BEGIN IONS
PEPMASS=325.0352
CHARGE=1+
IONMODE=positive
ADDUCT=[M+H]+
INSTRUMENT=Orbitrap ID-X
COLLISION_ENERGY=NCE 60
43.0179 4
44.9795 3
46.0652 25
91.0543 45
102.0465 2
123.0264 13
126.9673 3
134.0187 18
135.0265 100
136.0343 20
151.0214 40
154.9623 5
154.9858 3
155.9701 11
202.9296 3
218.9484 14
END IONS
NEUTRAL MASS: 324.0272
FORMULA: C10H16N2O4S3
RDBE: 4
GROUPS: sulfone, secondary amine, sulfonamide, thiophene
SMILES: CCNC1CC(C)S(=O)(=O)c2sc(S(N)(=O)=O)cc21
NAME: dorzolamide
